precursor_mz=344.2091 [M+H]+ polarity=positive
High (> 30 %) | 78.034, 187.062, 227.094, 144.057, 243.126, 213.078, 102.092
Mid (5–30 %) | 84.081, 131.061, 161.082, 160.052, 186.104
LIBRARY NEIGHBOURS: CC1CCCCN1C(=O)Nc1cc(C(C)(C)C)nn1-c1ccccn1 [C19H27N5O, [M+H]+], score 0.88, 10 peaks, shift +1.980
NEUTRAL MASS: 343.2008
FORMULA: C18H25N5O2
FRAGMENTS: 227.094 C12H11N4O+; 187.062 C9H7N4O+; 78.034 C5H4N+
NAME: N-[3-tert-butyl-1-(pyridin-2-yl)-1H-pyrazol-5-yl]-2-(hydroxymethyl)pyrrolidine-1-carboxamide
SMILES: CC(C)(C)c1cc(NC(=O)N2CCCC2CO)n(-c2ccccn2)n1
INSTRUMENT: Bruker timsTOF Pro 2
COLLISION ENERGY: 60 eV
CCS: 189.7
